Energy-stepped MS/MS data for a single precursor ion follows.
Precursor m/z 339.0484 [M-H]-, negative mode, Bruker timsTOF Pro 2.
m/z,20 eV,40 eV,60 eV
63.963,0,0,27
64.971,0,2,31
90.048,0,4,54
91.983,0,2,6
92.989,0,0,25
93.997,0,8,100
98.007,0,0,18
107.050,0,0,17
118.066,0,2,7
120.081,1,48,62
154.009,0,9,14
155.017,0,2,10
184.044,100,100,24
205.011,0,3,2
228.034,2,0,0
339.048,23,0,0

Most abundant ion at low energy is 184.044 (C8H10NO2S-); at high energy it is 93.997 (CH4NO2S-).
Q: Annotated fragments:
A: 184.044 C8H10NO2S-, 154.009 C7H6O2S-, 107.050 C7H7O-, 98.007 C4H4NS-, 93.997 CH4NO2S-, 92.989 CH3NO2S-, 90.048 C7H6-, 64.971 HO2S-
Q: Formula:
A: C14H16N2O4S2
Q: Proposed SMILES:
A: Cc1ncc(CN(C)S(=O)(=O)c2ccc(C(=O)O)c(C)c2)s1
